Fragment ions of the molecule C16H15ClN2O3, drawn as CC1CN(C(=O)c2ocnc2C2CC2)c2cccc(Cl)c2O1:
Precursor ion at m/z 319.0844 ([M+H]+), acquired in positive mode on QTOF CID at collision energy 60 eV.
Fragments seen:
[80.0500, 100]
[98.9998, 49]
[154.0063, 43]
[108.0463, 24]
[126.9944, 17]
[81.0359, 16]
[167.0149, 15]
[150.0123, 13]
CCS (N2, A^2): 167.6
